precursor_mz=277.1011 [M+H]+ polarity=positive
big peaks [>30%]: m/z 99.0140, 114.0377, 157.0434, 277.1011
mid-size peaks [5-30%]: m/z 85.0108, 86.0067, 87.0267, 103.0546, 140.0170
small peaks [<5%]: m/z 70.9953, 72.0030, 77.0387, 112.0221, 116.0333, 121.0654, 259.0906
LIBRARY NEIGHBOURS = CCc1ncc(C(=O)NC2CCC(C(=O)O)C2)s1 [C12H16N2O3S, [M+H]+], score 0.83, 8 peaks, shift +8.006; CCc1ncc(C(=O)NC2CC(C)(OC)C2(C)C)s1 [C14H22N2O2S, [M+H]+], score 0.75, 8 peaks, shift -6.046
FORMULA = C14H16N2O2S
FRAGMENTS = 157.0434 C6H9N2OS+, 140.0170 C6H6NOS+, 114.0377 C5H8NS+, 112.0221 C5H6NS+, 103.0546 C8H7+, 99.0140 C4H5NS+, 86.0067 C3H4NS+, 77.0387 C6H5+
SMILES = CCc1ncsc1C(=O)NC(CO)c1ccccc1
INSTRUMENT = Bruker timsTOF Pro 2
COLLISION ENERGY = stepped 20/40/60 eV
CCS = 168.0
